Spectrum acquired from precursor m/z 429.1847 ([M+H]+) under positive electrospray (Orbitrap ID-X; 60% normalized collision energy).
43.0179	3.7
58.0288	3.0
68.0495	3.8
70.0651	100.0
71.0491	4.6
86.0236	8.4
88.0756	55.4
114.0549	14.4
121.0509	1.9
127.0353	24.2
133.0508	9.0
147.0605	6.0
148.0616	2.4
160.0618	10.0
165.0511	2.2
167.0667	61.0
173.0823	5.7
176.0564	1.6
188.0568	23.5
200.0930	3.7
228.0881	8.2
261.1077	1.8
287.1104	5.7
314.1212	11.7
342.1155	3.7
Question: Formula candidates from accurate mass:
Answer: C21H22F2N6O2 (+0.5 ppm), C16H25F5N6S (-1.7 ppm), C24H29FN2S2 (+4.2 ppm), C12H29Cl2F3N8O (-4.5 ppm); 83 CHNOPSFCl formulas within 5 ppm
Question: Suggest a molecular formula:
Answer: C21H22F2N6O2
Question: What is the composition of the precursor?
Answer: C21H23F2N6O2+
Question: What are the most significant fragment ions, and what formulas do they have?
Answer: 314.1212 C16H14F2N5+, 188.0568 C8H6N5O+, 167.0667 C10H9F2+, 160.0618 C7H6N5+, 127.0353 C7H5F2+, 114.0549 C5H8NO2+, 88.0756 C4H10NO+, 70.0651 C4H8N+
Question: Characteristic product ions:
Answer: 70.0651 = pyrrolinium (proline/pyrrolidine immonium)
Question: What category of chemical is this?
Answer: Organoheterocyclic compounds > Pyrrolidines > Phenylpyrrolidines
Question: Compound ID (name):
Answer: Larotrectinib
Question: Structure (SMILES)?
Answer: O=C(Nc1cnn2ccc(N3CCCC3c3cc(F)ccc3F)nc12)N1CCC(O)C1
